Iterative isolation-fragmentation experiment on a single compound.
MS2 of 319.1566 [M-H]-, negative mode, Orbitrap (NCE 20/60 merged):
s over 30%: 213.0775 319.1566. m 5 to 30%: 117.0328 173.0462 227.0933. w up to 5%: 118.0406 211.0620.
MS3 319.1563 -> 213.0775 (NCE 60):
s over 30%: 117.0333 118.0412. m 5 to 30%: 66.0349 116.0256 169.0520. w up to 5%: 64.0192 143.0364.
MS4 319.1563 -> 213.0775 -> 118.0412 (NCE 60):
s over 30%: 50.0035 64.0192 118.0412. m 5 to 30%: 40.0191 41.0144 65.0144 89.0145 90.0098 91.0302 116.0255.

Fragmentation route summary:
C19H19N4O- -(C8H10)-> C11H9N4O- -(C5H5NO)-> C6H4N3-
Formula: C19H20N4O
Smiles: CC1CN(C(=O)c2cnc3nc[nH]c3c2)CCC1c1ccccc1
Name: 1-{3H-imidazo[4,5-b]pyridine-6-carbonyl}-3-methyl-4-phenylpiperidine
